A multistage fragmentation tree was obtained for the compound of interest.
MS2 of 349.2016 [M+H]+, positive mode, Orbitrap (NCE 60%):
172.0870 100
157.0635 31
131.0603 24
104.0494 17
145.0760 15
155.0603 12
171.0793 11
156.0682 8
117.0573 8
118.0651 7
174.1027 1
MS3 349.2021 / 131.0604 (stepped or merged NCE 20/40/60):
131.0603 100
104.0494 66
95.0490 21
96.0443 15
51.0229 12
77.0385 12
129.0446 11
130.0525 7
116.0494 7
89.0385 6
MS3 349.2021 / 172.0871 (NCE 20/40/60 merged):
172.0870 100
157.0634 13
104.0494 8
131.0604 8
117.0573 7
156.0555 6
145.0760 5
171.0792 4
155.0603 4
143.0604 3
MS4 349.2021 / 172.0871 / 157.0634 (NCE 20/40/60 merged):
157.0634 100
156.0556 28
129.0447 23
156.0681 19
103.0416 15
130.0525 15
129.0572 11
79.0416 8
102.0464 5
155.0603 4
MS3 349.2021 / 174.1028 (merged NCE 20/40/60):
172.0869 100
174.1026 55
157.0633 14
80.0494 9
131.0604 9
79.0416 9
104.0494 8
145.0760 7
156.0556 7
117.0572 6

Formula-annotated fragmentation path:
C21H25N4O+, minus C11H15NO gives C10H10N3+, minus CH3 gives C9H7N3+
C21H25N4O+, minus C11H13NO gives C10H12N3+
Q: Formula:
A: C21H24N4O
Q: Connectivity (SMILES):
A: Cn1cc(CNCC2(O)CCCc3ccccc32)c(-c2ccncc2)n1
